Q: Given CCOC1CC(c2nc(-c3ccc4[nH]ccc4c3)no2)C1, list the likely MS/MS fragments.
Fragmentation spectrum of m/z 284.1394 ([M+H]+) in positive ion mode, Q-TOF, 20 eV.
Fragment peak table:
- HIGH (> 30 %): 99.0443, 165.1028
- MID (5–30 %): 85.0650, 127.0760, 158.0713, 184.0513, 238.0978, 284.1401
- LOW (≤ 5 %): 71.0495, 81.0341, 210.1026
CCS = 165.0
